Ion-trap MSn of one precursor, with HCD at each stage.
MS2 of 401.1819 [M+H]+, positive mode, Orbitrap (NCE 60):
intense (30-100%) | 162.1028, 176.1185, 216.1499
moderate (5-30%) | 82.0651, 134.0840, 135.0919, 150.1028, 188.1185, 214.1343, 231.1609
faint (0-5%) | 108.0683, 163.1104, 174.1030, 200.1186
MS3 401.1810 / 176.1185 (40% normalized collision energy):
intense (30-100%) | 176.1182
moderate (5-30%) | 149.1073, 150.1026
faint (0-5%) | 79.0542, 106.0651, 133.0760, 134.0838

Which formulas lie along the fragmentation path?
C21H26FN4OS+, minus C11H12FNOS gives C10H14N3+
FORMULA: C21H25FN4OS
SMILES: C1CCCc2cc(N3CCC(NC(=O)CSc4ccc(F)cc4)CC3)nnc21
